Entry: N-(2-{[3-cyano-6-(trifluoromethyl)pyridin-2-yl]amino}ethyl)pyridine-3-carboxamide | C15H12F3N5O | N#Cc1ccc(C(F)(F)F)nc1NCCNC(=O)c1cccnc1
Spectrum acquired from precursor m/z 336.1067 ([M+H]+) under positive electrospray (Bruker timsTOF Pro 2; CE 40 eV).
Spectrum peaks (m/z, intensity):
over 30% at m/z 78.0337 106.0291.
5 to 30% at m/z 149.0715 214.0591.
up to 5% at m/z 194.0523.
Collision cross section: 176.6
